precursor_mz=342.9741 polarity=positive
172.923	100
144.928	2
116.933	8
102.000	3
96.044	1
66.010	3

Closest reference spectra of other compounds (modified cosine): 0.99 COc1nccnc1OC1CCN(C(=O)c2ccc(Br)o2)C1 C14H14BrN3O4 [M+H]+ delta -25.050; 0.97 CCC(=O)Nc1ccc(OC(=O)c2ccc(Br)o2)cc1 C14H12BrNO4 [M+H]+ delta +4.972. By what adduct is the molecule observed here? [M+H]+. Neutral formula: C12H11BrN2O3S. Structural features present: amide; pyrrolidine; furan; thiazole; aryl bromide. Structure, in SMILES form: O=C(c1ccc(Br)o1)N1CCC(Oc2nccs2)C1. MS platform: Orbitrap ID-X. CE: NCE 60%.
